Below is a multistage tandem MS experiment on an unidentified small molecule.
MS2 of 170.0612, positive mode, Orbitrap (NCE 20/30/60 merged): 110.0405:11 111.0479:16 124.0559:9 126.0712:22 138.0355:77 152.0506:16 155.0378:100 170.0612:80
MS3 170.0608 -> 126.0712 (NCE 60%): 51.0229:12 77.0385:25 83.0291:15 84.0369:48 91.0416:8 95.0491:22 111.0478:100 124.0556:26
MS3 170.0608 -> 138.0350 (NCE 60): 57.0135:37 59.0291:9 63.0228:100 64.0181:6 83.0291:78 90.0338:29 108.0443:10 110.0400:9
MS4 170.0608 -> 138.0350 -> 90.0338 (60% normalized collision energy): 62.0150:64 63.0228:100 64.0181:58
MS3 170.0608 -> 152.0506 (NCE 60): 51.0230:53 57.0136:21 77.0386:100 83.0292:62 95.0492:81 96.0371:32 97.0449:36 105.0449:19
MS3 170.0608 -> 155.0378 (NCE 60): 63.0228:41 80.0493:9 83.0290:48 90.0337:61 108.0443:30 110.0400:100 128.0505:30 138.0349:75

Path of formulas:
C8H9FNO2+ -(CO2)-> C7H9FN+
C8H9FNO2+ -(CH4O)-> C7H5FNO+ -(CHFO)-> C6H4N+
C8H9FNO2+ -(H2O)-> C8H7FNO+
C8H9FNO2+ -(CH3)-> C7H6FNO2+
adduct	[M+H]+
formula	C8H8FNO2
smiles	c1c(C(=O)O)ccc(NC)c1F
